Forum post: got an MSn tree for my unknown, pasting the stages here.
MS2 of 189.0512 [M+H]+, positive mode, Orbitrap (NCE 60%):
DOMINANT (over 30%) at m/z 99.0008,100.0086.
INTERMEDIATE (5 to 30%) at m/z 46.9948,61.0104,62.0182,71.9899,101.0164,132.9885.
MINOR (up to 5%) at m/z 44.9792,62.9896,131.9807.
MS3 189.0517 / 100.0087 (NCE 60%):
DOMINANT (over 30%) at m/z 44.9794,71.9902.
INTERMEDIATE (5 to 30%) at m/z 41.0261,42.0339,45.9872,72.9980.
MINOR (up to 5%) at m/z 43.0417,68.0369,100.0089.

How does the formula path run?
C7H13N2S2+, minus C4H9S gives C3H4N2S+
Formula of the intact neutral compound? C7H12N2S2
Give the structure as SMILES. CCC(C)SSc1ncc[nH]1
